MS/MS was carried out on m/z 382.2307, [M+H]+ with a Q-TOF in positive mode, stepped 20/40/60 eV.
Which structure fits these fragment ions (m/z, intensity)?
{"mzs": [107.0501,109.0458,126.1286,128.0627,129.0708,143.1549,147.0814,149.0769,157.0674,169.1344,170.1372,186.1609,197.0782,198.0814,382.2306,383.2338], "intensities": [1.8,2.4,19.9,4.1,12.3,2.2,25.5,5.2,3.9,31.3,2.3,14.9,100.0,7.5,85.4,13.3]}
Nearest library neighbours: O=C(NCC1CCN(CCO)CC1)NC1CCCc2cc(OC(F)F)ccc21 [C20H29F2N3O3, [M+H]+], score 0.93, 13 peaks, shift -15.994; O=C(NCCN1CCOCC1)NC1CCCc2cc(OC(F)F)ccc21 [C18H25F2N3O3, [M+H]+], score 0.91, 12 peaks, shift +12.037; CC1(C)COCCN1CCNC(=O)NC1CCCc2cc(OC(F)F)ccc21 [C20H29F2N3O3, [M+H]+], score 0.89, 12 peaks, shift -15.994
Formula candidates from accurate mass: C20H29F2N3O2 (+1.7 ppm), C19H34ClF2NO2 (-3.1 ppm), C16H36N3O3PS (+5.0 ppm); 38 CHNOPSFCl formulas within 10 ppm
Which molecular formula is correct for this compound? C20H29F2N3O2
Title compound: 1-[6-(difluoromethoxy)-1,2,3,4-tetrahydronaphthalen-1-yl]-3-[2-(1-methylpiperidin-4-yl)ethyl]urea
Proposed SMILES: CN1CCC(CCNC(=O)NC2CCCc3cc(OC(F)F)ccc32)CC1
